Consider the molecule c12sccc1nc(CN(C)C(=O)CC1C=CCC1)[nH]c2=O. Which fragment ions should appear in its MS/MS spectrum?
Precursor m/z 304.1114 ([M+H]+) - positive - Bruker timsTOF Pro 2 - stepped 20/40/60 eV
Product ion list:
             peak_mz    RelativeIntensity
-----------------------------------------
              67.055                   10
             126.001                    7
             135.001                    4
             135.986                    5
             153.012                   71
             196.054                  100
             198.051                    6
             304.112                   31
CCS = 170.5
